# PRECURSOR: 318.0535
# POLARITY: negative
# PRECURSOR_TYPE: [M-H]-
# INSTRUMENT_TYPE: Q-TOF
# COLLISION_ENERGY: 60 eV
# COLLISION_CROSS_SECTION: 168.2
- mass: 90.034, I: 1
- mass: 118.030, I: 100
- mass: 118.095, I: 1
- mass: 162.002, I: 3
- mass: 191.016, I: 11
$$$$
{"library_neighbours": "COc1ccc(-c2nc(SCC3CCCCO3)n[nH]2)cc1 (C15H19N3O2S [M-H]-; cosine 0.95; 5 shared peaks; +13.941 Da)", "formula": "C12H12F3N3O2S", "precursor_ion": "C12H11F3N3O2S-", "smiles": "COc1ccc(-c2nnc(SCC(O)C(F)(F)F)[nH]2)cc1"}
